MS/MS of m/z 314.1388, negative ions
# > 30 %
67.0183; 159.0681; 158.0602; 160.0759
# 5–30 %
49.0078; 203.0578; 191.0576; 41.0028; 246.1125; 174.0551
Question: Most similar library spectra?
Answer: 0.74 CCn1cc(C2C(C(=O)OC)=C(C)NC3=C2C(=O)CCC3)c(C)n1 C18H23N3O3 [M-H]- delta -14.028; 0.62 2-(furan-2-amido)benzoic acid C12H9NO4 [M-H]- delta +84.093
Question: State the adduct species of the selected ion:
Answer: [M-H]-
Question: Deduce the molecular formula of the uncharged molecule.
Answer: C18H21NO4
Question: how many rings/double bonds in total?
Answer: 9
Question: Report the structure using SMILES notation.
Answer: CC1=C(C(=O)OC(C)C)C(c2ccco2)C2=C(CCCC2=O)N1
Question: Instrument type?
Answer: Orbitrap ID-X
Question: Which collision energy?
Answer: NCE 60%
